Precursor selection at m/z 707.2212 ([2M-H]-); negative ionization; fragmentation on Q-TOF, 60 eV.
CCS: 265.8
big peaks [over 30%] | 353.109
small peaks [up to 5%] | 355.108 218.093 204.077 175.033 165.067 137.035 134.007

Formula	C18H18N4O2S
Smiles	O=C(c1cncc(O)c1)N1CCN(Cc2nc3ccccc3s2)CC1
